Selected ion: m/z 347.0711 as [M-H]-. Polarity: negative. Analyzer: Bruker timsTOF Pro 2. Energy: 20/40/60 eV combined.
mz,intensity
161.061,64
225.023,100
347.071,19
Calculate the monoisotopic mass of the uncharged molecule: 348.0780. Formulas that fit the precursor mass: C15H22FO2PS2 (+0.3 ppm), C16H16N2O5S (+1.1 ppm), C18H13N4O2P (+2.2 ppm), C21H13FO4 (-4.1 ppm); 116 CHNOPSFCl formulas within 10 ppm. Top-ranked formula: C16H16N2O5S. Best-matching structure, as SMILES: Cc1ccc(NS(=O)(=O)c2cc(C(=O)O)cc3c2CCC3)c(O)n1. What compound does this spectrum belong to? 7-[(2-hydroxy-6-methylpyridin-3-yl)sulfamoyl]-2,3-dihydro-1H-indene-5-carboxylic acid.
